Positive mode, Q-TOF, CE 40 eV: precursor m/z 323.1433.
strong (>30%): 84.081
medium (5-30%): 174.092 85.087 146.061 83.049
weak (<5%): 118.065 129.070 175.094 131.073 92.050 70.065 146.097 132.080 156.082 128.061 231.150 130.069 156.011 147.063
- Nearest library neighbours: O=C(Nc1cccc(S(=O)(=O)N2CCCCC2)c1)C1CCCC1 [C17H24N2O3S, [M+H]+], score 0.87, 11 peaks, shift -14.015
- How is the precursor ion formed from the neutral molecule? [M+H]+
- Give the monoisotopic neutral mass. 322.1351
- Neutral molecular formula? C16H22N2O3S
- What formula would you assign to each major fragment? 174.092 C11H12NO+, 146.061 C9H8NO+, 84.081 C5H10N+
- rdbe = 7
- What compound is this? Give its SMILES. O=C(Nc1cccc(S(=O)(=O)N2CCCCC2)c1)C1CCC1
